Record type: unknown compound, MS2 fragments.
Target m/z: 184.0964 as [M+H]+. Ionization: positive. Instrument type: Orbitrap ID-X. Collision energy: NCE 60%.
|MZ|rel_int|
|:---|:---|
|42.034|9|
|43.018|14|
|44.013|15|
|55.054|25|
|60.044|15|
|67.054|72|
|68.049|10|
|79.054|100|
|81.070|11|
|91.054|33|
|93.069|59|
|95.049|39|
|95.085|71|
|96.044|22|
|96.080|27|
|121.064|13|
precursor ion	C9H14NO3+
formula	C9H13NO3
groups	carboxylic acid, lactam
smiles	O=C1CC2CCC(C(=O)O)CC2N1
name	2-oxo-octahydro-1H-indole-6-carboxylic acid
